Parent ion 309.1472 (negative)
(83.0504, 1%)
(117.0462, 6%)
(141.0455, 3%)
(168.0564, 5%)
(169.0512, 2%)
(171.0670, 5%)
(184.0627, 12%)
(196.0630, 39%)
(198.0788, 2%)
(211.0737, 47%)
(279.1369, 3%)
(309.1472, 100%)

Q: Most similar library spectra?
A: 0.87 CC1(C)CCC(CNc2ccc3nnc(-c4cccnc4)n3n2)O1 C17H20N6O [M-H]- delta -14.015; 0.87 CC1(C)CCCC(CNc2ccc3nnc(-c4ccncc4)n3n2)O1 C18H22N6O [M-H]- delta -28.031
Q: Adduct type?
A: [M-H]-
Q: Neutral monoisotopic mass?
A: 310.1542
Q: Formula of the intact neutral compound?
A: C16H18N6O
Q: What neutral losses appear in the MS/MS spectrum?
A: CH2O (formaldehyde) to 279.1369
Q: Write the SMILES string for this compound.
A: OCC(CNc1ccc2nnc(-c3ccncc3)n2n1)C1CC1
Q: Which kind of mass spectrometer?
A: Bruker timsTOF Pro 2
Q: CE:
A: 20/40/60 eV combined
Q: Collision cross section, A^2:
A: 174.8
